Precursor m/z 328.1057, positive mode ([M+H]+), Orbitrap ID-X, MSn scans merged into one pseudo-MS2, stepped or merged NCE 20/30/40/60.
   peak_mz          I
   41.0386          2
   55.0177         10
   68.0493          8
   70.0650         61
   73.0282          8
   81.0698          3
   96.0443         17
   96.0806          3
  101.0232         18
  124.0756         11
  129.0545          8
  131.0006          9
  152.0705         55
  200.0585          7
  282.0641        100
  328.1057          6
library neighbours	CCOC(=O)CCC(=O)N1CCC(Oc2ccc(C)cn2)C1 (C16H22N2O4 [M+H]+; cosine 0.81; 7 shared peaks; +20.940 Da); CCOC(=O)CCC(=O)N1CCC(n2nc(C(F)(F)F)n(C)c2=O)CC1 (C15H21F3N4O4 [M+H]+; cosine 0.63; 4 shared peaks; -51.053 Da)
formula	C14H18ClN3O4
precursor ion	C14H19ClN3O4+
fragments	282.0641 C12H13ClN3O3+; 152.0705 C8H10NO2+; 70.0650 C4H8N+
diagnostic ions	70.0650 = pyrrolinium (proline/pyrrolidine immonium)
smiles	CCOC(=O)CCC(=O)N1CCC(Oc2ncc(Cl)cn2)C1
